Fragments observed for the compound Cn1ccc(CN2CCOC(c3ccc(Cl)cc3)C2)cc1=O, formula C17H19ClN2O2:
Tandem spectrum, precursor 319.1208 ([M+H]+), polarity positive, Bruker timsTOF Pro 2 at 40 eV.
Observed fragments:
mz,intensity
94.0654,202
110.0604,999
123.0681,144
125.0157,89
130.0655,90
131.0729,82
139.0312,83
166.0423,197
180.0573,102
210.0687,66
258.0680,57
CCS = 173.2
